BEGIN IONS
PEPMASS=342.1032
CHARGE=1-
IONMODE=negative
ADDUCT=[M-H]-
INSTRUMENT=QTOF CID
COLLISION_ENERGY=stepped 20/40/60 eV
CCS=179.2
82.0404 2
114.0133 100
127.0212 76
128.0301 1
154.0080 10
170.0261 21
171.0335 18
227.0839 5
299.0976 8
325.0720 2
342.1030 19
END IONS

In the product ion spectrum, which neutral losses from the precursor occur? CHNO (isocyanic acid) to 299.0976. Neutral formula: C16H17N5O2S. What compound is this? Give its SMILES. Cc1nnc(SC(C)c2ncc(-c3ccccc3)o2)n1CC(N)=O. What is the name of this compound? 2-(3-methyl-5-{[1-(5-phenyl-1,3-oxazol-2-yl)ethyl]sulfanyl}-4H-1,2,4-triazol-4-yl)acetamide.
